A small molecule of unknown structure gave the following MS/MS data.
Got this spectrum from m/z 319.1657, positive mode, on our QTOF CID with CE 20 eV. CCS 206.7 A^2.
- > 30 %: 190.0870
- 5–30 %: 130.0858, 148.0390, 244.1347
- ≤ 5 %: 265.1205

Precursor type [M+H]+; M(neutral) = 319.1657 - 1.0073 = 318.1584 Da.
Searched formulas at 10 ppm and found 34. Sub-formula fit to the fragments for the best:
C17H22N2O4 +1.5 ppm, 100%
C15H27FN2S2 -4.9 ppm, 96%
C10H19FN8O3 +6.3 ppm, 100%
C15H19FN6O -6.3 ppm, 97%
C13H18N8O2 +9.9 ppm, 97%
Tied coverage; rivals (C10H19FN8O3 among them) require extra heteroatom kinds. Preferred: C17H22N2O4, +1.5 ppm, RDBE 8.
Peak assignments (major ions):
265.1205 C13H17N2O4+, loss of C4H6
190.0870 C11H12NO2+, loss of C6H11NO2
148.0390 C8H6NO2+, loss of C9H17NO2
130.0858 C6H12NO2+, loss of C11H11NO2
Best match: CC(C)C(NC(=O)COCC1CC1)c1ccc2[nH]c(=O)oc2c1 [C17H22N2O4]
